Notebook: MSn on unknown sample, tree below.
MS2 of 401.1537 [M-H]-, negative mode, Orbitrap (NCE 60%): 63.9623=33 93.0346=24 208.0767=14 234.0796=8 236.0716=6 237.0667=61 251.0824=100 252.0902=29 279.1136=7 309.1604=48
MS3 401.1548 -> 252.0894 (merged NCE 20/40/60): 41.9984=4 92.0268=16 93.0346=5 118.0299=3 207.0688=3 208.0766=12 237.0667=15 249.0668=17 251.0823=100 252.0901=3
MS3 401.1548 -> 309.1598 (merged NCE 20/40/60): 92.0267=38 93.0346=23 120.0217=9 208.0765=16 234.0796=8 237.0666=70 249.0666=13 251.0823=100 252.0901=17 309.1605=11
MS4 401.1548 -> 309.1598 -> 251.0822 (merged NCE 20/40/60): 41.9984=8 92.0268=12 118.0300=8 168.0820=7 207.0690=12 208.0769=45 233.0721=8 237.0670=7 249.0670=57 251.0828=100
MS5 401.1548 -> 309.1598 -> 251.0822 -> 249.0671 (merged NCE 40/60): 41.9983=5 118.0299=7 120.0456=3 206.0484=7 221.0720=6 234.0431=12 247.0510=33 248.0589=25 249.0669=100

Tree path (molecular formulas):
C21H25N2O4S- -(C6H13O2S)-> C15H12N2O2-
C21H25N2O4S- -(C2H4O2S)-> C19H21N2O2- -(C4H10)-> C15H11N2O2- -(H2)-> C15H9N2O2-
1. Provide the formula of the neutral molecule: C21H26N2O4S
2. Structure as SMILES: CCCCOc1ccc(C(=O)Nc2cc(N3CCCS3(=O)=O)ccc2C)cc1
